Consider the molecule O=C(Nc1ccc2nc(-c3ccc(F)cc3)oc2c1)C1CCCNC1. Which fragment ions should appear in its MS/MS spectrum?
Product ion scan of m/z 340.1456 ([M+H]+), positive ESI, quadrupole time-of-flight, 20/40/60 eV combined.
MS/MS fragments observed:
w, 0-5%: m/z 80.0505	199.0669 [C12H8FN2+]	201.1025 [C12H13N2O+]	241.0780 [C14H10FN2O+]	311.1193 [C18H16FN2O2+]
m, 5-30%: m/z 112.0765 [C6H10NO+]	227.0618 [C13H8FN2O+]	322.1356 [C19H17FN3O+]
s, 30-100%: m/z 84.0819 [C5H10N+]	229.0780 [C13H10FN2O+]	340.1458 [C19H19FN3O2+]
